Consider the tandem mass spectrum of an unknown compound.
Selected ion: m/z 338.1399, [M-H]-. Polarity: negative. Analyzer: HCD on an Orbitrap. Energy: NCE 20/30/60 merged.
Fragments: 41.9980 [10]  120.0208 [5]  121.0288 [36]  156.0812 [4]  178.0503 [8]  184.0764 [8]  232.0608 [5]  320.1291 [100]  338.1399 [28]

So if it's [M-H]-, the molecule itself is 338.1399 + 1.0073 = 339.1472 Da.
Within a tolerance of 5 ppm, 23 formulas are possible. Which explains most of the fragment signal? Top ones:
C20H21NO4 +0.3 ppm, 100%
C13H21N7O2S -1.7 ppm, 100%
C17H22FNO5 -3.0 ppm, 100%
Tie-break: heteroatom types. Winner C20H21NO4 (+0.3 ppm, RDBE 11); runner-up C13H21N7O2S needs more element kinds.
The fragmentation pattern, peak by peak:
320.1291 C20H18NO3-, loss of water (H2O)
232.0608 C12H10NO4-, loss of C8H10
184.0764 C12H10NO-, loss of C8H10O3
178.0503 C9H8NO3-, loss of C11H12O
121.0288 C7H5O2-, loss of C13H15NO2
120.0208 C7H4O2-, loss of C13H16NO2
41.9980 CNO-, loss of C19H20O3; cyanate
Q: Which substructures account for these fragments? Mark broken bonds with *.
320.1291 *C1(CNC(=O)c2ccc(C(=O)OC)cc2)CCc2ccccc2C1
184.0764 *C(=O)NCC1(*)CCc2ccccc2C1
178.0503 *NC(=O)c1ccc(C(=O)OC)cc1
121.0288 *OC(=O)c1ccc(*)cc1
Conclusion: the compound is COC(=O)c1ccc(C(=O)NCC2(O)CCc3ccccc3C2)cc1, formula C20H21NO4.
